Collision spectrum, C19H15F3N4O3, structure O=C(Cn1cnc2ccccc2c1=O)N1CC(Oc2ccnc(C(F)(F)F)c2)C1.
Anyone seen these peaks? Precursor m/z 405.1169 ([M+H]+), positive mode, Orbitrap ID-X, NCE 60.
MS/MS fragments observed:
MZ         norm. int. annotation
--------------------------------
129.0446   50         C8H5N2+
130.0285   8          C8H4NO+
159.0553   100        C9H7N2O+
177.0661   19         C9H9N2O2+
187.0500   12         C10H7N2O2+
